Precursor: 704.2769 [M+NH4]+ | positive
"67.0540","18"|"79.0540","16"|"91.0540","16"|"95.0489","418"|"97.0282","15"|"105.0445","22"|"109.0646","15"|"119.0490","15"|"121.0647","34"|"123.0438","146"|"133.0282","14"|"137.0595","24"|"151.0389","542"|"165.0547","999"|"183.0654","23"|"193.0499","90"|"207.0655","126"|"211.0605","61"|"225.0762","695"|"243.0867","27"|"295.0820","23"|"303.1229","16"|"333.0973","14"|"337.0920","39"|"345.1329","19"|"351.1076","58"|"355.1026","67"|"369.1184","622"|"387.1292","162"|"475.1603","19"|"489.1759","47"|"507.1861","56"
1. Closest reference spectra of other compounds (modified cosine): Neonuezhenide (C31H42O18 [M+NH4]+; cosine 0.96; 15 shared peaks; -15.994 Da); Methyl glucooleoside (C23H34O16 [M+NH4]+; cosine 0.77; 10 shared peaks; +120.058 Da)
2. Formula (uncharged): C31H42O17
3. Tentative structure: OC1C(OCCc2ccc(O)cc2)OC(COC(=O)CC2C(C(=O)OC)=COC(OC3OC(CO)C(O)C(O)C3O)C2=CC)C(O)C1O
4. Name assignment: Nuezhenide
5. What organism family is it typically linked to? Oleaceae
6. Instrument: Orbitrap ID-X
7. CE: stepped or merged NCE 15/20/60
